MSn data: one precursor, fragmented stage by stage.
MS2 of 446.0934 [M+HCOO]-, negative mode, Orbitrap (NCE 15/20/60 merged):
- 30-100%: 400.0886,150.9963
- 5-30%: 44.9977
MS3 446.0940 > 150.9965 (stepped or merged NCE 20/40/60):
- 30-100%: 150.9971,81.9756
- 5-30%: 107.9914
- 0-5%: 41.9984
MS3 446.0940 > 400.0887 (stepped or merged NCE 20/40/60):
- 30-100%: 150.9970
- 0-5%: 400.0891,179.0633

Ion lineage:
C21H21ClN3O4S- -(C15H18ClNO3)-> C6H3N2OS-
C21H21ClN3O4S- -(CH2O2)-> C20H19ClN3O2S-
1. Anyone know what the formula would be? C20H20ClN3O2S
2. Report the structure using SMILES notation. O=C(NCCn1cnc2ccsc2c1=O)C1(c2ccc(Cl)cc2)CCCC1
